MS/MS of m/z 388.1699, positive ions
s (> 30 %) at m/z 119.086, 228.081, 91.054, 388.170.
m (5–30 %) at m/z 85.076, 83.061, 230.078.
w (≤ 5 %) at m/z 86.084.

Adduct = [M+H]+
Candidate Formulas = C20H23ClFN5 (+0.1 ppm), C20H25N3O3S (+2.5 ppm), C12H21F4N7O3 (-4.1 ppm), C11H24F2N7O4P (+8.0 ppm); 95 CHNOPSFCl formulas within 10 ppm
Formula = C20H25N3O3S
Smiles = CC(C)(CC(=O)N1CCN(S(=O)(=O)c2cccnc2)CC1)c1ccccc1
Instrument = Bruker timsTOF Pro 2
Collision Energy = stepped 20/40/60 eV
Ccs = 183.0
